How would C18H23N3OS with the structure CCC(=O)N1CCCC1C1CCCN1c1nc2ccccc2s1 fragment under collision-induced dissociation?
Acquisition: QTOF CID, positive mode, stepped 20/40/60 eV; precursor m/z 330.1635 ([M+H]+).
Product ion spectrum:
{[70.0654,5] [C4H8N+];[77.0391,3] [C6H5+];[79.0545,12] [C6H7+];[91.0544,4] [C7H7+];[95.0859,3] [C7H11+];[96.0820,5] [C6H10N+];[107.0859,7] [C8H11+];[109.0111,4];[124.1125,15] [C8H14N+];[136.0219,18] [C7H6NS+];[151.0326,6] [C7H7N2S+];[163.0329,62] [C8H7N2S+];[165.0291,4];[203.0642,4] [C11H11N2S+];[245.1112,3] [C14H17N2S+];[257.1110,3] [C15H17N2S+];[274.1374,9] [C15H20N3S+];[330.1641,100] [C18H24N3OS+]}
